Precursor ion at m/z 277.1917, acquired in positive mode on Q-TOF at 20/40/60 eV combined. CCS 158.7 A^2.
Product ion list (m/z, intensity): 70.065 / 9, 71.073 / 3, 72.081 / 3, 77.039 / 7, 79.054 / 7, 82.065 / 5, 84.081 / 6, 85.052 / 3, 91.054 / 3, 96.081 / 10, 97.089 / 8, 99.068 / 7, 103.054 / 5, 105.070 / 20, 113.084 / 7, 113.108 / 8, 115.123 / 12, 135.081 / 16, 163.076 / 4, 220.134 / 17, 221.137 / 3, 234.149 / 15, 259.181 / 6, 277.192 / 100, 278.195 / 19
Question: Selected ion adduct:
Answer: [M+H]+
Question: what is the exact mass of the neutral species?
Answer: 276.1838
Question: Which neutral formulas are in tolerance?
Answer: C13H25FN2O3 (-1.8 ppm), C16H24N2O2 (+2.3 ppm), C14H29O3P (-3.6 ppm), C11H25ClN6 (+5.4 ppm), C9H21FN8O (+7.9 ppm); 8 CHNOPSFCl formulas within 10 ppm
Question: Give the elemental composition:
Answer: C16H24N2O2
Question: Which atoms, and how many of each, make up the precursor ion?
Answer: C16H25N2O2+
Question: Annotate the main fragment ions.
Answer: 234.149 C14H20NO2+; 220.134 C13H18NO2+; 135.081 C9H11O+; 115.123 C6H15N2+; 105.070 C8H9+; 97.089 C6H11N+; 96.081 C6H10N+; 70.065 C4H8N+
Question: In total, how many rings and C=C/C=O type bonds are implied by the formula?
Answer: 6
Question: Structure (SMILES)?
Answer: Cc1ccc(C)c(OCC(=O)N2CCCN(C)CC2)c1
